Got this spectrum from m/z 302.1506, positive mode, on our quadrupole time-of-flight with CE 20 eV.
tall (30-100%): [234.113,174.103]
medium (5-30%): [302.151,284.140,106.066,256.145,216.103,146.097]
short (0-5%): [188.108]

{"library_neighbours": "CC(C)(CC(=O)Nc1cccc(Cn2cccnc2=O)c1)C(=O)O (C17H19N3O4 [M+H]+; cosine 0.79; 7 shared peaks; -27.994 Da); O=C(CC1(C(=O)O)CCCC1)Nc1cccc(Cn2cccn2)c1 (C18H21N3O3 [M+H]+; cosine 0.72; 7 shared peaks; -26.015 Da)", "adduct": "[M+H]+", "formula": "C16H19N3O3", "fragments": "284.140 C16H18N3O2+, 256.145 C15H18N3O+, 234.113 C13H16NO3+, 216.103 C13H14NO2+, 188.108 C12H14NO+, 174.103 C10H12N3+, 146.097 C10H12N+, 106.066 C7H8N+", "name": "2,2-dimethyl-3-({3-[(1H-pyrazol-1-yl)methyl]phenyl}carbamoyl)propanoic acid", "smiles": "CC(C)(CC(=O)Nc1cccc(Cn2cccn2)c1)C(=O)O"}
